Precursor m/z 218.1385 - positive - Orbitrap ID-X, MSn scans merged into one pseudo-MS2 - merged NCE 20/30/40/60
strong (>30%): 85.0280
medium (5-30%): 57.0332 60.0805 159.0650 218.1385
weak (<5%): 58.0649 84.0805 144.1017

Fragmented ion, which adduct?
[M]+
Annotated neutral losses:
C3H9N (trimethylamine) to 159.0650
MolecularFormula:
C10H20NO4+
Is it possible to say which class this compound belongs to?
Fatty Acyls / Fatty acid esters
Proposed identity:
Propionyl-L-Carnitine
Annotation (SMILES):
CCC(=O)OC(CC(=O)O)C[N+](C)(C)C
Give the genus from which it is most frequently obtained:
Homo
